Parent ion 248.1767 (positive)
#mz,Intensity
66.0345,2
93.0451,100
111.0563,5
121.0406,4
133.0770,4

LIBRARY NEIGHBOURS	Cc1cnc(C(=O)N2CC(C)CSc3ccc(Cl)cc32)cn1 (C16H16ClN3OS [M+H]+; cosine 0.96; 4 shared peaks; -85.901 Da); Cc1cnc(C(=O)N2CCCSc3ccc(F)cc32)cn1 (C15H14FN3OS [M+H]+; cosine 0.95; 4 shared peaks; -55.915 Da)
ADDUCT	[M+H]+
FORMULA	C14H21N3O
PRECURSOR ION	C14H22N3O+
FRAGMENTS	121.0406 C6H5N2O+, 93.0451 C5H5N2+
SMILES	Cc1cnc(C(=O)N(CCC(C)C)C2CC2)cn1
INSTRUMENT	Bruker timsTOF Pro 2
COLLISION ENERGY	40 eV
CCS	159.0
